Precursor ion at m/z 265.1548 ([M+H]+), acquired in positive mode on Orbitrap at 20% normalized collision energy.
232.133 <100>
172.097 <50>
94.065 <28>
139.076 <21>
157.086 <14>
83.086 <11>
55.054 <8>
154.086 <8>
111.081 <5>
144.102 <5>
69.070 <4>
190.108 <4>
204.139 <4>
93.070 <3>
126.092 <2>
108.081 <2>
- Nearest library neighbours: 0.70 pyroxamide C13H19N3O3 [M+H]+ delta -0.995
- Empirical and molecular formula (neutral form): C14H20N2O3
- Identify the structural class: Benzenoids / Benzene and substituted derivatives
- Assigned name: Vorinostat
- Annotation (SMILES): O=C(CCCCCCC(=O)Nc1ccccc1)NO
- Documented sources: Humicola fuscoatra
